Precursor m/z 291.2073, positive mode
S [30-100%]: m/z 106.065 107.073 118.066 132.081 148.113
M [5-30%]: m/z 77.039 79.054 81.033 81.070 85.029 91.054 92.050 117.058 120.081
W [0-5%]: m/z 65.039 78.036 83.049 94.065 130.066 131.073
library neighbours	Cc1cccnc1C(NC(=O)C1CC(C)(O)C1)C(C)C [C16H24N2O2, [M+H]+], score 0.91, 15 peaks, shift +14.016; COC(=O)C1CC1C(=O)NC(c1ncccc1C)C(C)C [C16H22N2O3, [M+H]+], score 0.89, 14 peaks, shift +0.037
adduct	[M+H]+
formula	C17H26N2O2
fragments	148.113 C10H14N+, 107.073 C7H9N+, 106.065 C7H8N+
smiles	Cc1cccnc1C(NC(=O)CCC1CCCO1)C(C)C
instrument	Bruker timsTOF Pro 2
collision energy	60 eV
ccs	167.8
